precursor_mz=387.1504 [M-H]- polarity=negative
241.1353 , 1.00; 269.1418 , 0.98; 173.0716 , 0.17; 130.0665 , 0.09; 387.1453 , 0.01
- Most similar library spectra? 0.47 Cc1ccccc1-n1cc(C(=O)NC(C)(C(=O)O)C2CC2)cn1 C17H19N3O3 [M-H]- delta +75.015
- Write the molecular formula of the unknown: C19H24N4O3S
- SMILES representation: O=C(Cn1cc(-c2ccccc2)nn1)N(C1CCCC1)C1CCS(=O)(=O)C1
- Which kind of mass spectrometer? Bruker timsTOF Pro 2
- CE: 20 eV
- Collision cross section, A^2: 200.5
